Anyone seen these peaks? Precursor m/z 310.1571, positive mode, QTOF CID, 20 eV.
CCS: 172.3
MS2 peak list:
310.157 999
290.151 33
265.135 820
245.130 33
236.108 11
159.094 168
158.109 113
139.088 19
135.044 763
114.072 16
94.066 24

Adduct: [M+H]+
Formula: C15H20FN3O3
Smiles: COc1ccc(C(=O)NCC2CC(F)CN2CC(N)=O)cc1
